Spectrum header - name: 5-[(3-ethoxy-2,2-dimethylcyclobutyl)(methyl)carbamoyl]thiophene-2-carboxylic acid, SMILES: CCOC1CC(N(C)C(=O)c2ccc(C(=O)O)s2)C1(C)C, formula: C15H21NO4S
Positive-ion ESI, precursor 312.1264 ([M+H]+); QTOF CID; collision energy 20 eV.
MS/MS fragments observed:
# dominant [30-100%]
154.9803; 266.0851; 81.0710; 312.1274
# intermediate [5-30%]
127.1126; 110.9910; 99.0811; 186.0224; 224.0383; 165.0741; 112.1130; 79.0553
# minor [0-5%]
83.0504; 209.0635; 166.0331; 184.0435
